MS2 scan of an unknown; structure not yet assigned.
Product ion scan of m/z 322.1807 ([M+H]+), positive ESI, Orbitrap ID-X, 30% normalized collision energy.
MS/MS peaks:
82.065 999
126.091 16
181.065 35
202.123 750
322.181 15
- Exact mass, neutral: 321.1729
- Key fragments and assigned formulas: 202.123 C13H16NO+; 82.065 C5H8N+
- what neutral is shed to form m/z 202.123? C8H8O
- What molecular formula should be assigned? C21H23NO2
- Inferred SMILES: O=C(CC1CCCC(CC(=O)c2ccccc2)N1)c1ccccc1
- Molecule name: 2-(6-phenacylpiperidin-2-yl)-1-phenylethanone
- Producer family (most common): Campanulaceae
